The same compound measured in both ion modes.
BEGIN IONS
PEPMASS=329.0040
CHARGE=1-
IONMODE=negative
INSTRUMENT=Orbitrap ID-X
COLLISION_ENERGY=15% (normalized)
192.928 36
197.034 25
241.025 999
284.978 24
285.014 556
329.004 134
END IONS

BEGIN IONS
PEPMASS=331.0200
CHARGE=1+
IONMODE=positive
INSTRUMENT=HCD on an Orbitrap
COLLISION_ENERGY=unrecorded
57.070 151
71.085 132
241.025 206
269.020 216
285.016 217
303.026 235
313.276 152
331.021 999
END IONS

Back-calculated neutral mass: 330.0113 from 329.0040 as [M-H]-; 330.0127 from 331.0200 as [M+H]+.
FORMULA	C14H6N2O8
FRAGMENTS	from the [M+H]+ precursor, 303.026 C13H7N2O7+, 285.016 C13H5N2O6+, 269.020 C13H5N2O5+, 241.025 C12H5N2O4+
CLASS	Pyrroloquinolines
NP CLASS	Alkaloids; Nicotinic acid alkaloids; Pyridine alkaloids
SMILES	C1(=O)C(=O)c2nc(C(=O)O)cc(C(=O)O)c2-c2[nH]c(C(=O)O)cc21
NAME	pyrroloquinoline quinone
